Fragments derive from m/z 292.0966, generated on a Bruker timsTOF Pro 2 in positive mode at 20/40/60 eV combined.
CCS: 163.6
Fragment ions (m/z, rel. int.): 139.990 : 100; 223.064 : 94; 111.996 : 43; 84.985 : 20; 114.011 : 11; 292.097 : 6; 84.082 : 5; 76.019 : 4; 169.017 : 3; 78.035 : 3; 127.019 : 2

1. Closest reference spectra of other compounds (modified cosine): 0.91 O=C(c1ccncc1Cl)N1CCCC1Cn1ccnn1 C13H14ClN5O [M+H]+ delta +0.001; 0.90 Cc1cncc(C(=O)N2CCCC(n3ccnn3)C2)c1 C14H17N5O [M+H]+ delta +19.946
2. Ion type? [M+H]+
3. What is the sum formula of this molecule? C13H14ClN5O
4. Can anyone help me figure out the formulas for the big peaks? 223.064 C11H12ClN2O+, 139.990 C6H3ClNO+, 114.011 C5H5ClN+, 111.996 C5H3ClN+, 84.082 C5H10N+
5. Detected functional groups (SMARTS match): amide; pyridine; piperidine; aryl chloride
6. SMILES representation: O=C(c1ccncc1Cl)N1CCCC(n2ccnn2)C1
